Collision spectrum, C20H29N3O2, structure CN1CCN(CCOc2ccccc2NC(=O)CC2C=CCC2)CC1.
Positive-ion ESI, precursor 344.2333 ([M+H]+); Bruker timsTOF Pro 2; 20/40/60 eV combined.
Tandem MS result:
[70.0656,0.16], [84.0811,0.33], [97.0763,0.04],
[98.0841,0.10], [112.1000,0.06], [127.1235,1.00],
[236.1760,0.04], [344.2337,0.99]
